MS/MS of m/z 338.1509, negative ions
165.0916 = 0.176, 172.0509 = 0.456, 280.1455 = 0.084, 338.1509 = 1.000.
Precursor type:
[M-H]-
Formula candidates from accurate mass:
C11H22F5N3O3 (+0.1 ppm), C19H21N3O3 (-0.3 ppm), C15H25F3NO2P (+2.0 ppm), C12H27ClN5O2P (-2.7 ppm); 21 CHNOPSFCl formulas within 5 ppm
What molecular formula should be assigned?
C19H21N3O3
Predicted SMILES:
Cc1cc(-c2ccc(OCCC(C)C)cc2)nc2cc(C(=O)O)nn12
Instrument:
Orbitrap ID-X
Energy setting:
NCE 20
